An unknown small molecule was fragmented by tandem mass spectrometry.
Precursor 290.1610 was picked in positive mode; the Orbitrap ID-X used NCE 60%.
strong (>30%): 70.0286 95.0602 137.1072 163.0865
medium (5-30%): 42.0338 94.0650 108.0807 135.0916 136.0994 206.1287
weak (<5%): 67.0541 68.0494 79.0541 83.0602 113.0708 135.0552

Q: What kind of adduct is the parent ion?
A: [M+H]+
Q: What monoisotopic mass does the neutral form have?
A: 289.1539
Q: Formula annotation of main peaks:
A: 163.0865 C9H11N2O+; 137.1072 C8H13N2+; 95.0602 C5H7N2+
Q: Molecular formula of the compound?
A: C14H19N5O2
Q: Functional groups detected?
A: amide, pyrazole
Q: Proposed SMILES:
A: Cc1noc(C(C)NC(=O)c2c3c(nn2C)CCCC3)n1
